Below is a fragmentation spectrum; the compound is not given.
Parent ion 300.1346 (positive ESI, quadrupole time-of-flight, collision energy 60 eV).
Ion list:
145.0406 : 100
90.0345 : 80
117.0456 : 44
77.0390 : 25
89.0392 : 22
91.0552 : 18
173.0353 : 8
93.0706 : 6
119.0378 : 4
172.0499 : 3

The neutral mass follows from [M+H]+ as 300.1346 - 1.0073 = 299.1273 Da.
Of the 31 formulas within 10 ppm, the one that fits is C16H17N3O3 (+1.1 ppm, RDBE 10).
Main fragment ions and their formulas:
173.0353 C9H5N2O2+, loss of C7H13NO
145.0406 C8H5N2O+, loss of C8H13NO2
119.0378 C7H5NO+, loss of C9H13N2O2
117.0456 C7H5N2+, loss of C9H13NO3
93.0706 C7H9+, loss of C9H9N3O3
91.0552 C7H7+, loss of C9H11N3O3
77.0390 C6H5+, loss of C10H13N3O3; phenyl
Product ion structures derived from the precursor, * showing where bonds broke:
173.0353 *C(=O)c1n[nH]c2ccccc2c1=O
145.0406 *c1n[nH]c2ccccc2c1=O
What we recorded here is rac-N-{[(1R,2R,4S)-7-oxabicyclo[2.2.1]heptan-2-yl]methyl}-4-oxo-1,4-dihydrocinnoline-3-carboxamide, with formula C16H17N3O3 and SMILES O=C(NCC1CC2CCC1O2)c1n[nH]c2ccccc2c1=O.
